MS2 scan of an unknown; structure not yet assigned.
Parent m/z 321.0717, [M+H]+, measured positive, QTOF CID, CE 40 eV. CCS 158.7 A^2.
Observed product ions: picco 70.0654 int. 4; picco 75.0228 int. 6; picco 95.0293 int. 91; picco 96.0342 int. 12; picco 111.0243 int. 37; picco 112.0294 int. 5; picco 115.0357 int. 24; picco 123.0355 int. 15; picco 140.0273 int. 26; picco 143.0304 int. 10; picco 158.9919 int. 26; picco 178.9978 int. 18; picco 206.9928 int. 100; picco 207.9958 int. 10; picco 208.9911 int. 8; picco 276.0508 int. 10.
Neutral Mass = 320.0642
Precursor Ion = C12H15F2N2O4S+
Fragments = 276.0508 C11H12F2NO3S+, 206.9928 C7H5F2O3S+, 178.9978 C6H5F2O2S+, 143.0304 C7H5F2O+, 115.0357 C6H5F2+, 95.0293 C6H4F+, 75.0228 C6H3+, 70.0654 C4H8N+
Neutral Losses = CH3NO (formamide (or NH3 + CO)) to 276.0508
Diagnostic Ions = 70.0654 = pyrrolinium (proline/pyrrolidine immonium)
Formula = C12H14F2N2O4S
Rdbe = 6
Groups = amide; sulfonamide; benzene ring; pyrrolidine
Smiles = NC(=O)C1CCCN1S(=O)(=O)c1ccccc1OC(F)F
